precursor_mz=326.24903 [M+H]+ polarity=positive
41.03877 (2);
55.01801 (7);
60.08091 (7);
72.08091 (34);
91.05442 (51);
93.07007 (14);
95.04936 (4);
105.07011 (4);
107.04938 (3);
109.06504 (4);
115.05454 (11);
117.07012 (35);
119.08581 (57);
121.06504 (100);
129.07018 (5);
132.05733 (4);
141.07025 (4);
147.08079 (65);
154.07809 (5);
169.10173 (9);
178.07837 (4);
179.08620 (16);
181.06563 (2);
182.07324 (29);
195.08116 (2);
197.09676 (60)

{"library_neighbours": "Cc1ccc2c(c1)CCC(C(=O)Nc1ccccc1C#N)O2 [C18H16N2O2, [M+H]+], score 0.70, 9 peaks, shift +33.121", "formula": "C22H31NO", "fragments": "197.09676 C14H13O+; 147.08079 C10H11O+; 121.06504 C8H9O+", "diagnostic_ions": "91.05442 = benzyl/tropylium", "class": "Diphenylmethanes", "groups": "phenol; tertiary amine; benzene ring", "smiles": "Cc1ccc(O)c(C(CCN(C(C)C)C(C)C)c2ccccc2)c1", "name": "tolterodine", "instrument": "Orbitrap ID-X", "collision_energy": "NCE 60%"}
